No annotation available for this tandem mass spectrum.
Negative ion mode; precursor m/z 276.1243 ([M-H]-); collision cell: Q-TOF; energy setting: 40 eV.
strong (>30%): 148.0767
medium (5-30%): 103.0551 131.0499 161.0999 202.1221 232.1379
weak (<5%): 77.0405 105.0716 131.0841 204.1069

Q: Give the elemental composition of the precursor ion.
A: C15H18NO4-
Q: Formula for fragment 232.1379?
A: C14H18NO2-
Q: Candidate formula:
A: C15H19NO4
Q: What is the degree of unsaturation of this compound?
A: 7
Q: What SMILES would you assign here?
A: CC1(NC(=O)CCc2ccc(C(=O)O)cc2)CCOC1
